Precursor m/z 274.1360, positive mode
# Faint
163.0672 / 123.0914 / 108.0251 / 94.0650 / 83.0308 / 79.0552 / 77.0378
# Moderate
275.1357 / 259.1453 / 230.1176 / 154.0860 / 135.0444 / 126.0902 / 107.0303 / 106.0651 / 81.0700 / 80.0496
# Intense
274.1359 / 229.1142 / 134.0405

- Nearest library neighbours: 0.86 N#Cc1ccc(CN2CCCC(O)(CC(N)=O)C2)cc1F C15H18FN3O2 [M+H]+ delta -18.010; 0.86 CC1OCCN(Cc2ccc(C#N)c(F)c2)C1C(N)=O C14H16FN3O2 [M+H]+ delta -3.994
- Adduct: [M+H-H2O]+
- What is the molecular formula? C15H18FN3O2
- How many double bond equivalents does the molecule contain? 8
- Enter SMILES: c1(CN2CCCC(O)(CC(N)=O)C2)cc(F)ccc1C#N
- Instrument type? Bruker timsTOF Pro 2
- Energy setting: stepped 20/40/60 eV
- Collision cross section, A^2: 158.4
